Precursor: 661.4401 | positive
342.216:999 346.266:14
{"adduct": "[2M+Na]+", "neutral_mass": "319.2260", "formula": "C18H29N3O2", "fragments": "342.216 C18H29N3NaO2+", "instrument": "Bruker timsTOF Pro 2", "collision_energy": "40 eV", "ccs": "272.3"}
